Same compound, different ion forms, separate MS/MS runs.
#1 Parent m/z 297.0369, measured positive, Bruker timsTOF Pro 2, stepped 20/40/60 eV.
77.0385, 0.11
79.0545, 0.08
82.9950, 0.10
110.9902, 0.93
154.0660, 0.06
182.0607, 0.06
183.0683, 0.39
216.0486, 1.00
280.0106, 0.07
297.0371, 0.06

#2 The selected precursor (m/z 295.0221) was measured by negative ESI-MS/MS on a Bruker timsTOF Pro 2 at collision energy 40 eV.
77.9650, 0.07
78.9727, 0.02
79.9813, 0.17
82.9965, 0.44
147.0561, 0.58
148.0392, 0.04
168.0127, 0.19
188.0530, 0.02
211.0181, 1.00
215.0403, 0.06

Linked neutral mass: 296.0296 from 297.0369 as [M+H]+; 296.0294 from 295.0221 as [M-H]-
Formula: C12H12N2O3S2
Fragments: from the [M+H]+ precursor, 280.0106 C12H10NO3S2+, 216.0486 C12H10NOS+, 110.9902 C5H3OS+, 82.9950 C4H3S+, 77.0385 C6H5+
Smiles: Cc1ccc(NC(=O)c2ccsc2)cc1S(N)(=O)=O
Name: N-(4-methyl-3-sulfamoylphenyl)thiophene-3-carboxamide
